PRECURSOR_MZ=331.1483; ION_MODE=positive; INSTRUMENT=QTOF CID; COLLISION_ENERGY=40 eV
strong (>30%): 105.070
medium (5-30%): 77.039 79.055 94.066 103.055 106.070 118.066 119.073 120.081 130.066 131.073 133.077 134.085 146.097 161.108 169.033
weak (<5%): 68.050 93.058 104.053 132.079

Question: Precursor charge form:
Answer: [M+H]+
Question: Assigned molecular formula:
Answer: C18H22N2O2S
Question: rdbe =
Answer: 9
Question: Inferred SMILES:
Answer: c1(S(=O)(=O)N2CCC(Nc3ccccc3)C2)ccc(C)c(C)c1
